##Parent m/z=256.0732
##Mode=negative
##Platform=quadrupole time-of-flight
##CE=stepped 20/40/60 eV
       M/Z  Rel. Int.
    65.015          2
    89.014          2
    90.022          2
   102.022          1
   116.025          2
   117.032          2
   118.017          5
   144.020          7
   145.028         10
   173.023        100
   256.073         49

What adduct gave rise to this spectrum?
[M-H]-
Top-ranked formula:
C13H11N3O3
What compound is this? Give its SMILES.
c12ccc(-c3noc(C4CC4C)n3)cc1[nH]c(=O)o2
